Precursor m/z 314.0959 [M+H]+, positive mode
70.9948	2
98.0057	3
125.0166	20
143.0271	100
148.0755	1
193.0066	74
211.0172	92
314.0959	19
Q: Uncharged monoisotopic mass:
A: 313.0885
Q: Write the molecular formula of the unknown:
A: C16H15N3O2S
Q: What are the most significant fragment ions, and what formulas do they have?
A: 193.0066 C8H5N2O2S+, 125.0166 C5H5N2S+
Q: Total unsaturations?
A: 11
Q: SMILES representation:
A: CCN(C(=O)c1cnc2scc(C)n2c1=O)c1ccccc1
Q: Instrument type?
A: Orbitrap ID-X
Q: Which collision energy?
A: merged NCE 15/20/30/60
